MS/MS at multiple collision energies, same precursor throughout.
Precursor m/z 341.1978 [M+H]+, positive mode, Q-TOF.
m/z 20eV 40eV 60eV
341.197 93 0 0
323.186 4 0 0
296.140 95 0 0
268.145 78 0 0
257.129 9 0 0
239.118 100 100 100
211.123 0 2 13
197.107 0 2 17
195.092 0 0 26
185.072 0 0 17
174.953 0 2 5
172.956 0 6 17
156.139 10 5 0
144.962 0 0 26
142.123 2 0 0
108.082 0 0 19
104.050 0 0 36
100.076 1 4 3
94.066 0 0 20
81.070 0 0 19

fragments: 296.140 C17H18N3O2+, 268.145 C16H18N3O+, 239.118 C15H15N2O+, 211.123 C14H15N2+, 197.107 C13H13N2+, 195.092 C13H11N2+, 185.072 C11H9N2O+
formula: C19H24N4O2
smiles: CCNC(=O)CNC(=O)c1nc(-c2ccccc2)n2c1CCCCC2
name: N-ethyl-2-({3-phenyl-5H,6H,7H,8H,9H-imidazo[1,5-a]azepin-1-yl}formamido)acetamide
